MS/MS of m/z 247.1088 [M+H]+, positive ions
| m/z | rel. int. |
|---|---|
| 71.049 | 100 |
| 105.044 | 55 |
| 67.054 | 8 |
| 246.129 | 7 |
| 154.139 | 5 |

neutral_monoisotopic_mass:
246.1004
Candidate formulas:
C13H14N2O3 (+4.4 ppm), C11H11FN6 (-5.7 ppm), C10H18ClF3O (+6.9 ppm); 16 CHNOPSFCl formulas within 10 ppm
Give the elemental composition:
C13H14N2O3
Tentative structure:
N#Cc1ccc(O)c(NC(=O)CC2CCCO2)c1
Instrument:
Bruker timsTOF Pro 2
Which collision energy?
stepped 20/40/60 eV
